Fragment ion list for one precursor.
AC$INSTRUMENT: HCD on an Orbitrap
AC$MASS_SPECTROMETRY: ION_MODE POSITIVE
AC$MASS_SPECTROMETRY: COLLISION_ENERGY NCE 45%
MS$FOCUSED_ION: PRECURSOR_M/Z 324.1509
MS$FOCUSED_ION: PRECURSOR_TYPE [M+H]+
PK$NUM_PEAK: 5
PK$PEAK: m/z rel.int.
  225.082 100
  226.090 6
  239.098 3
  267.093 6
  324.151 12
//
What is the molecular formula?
C19H18FN3O
Suggested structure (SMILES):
O=C(CCc1c(-c2ccc(F)cc2)nc2ccccn12)NC1CC1
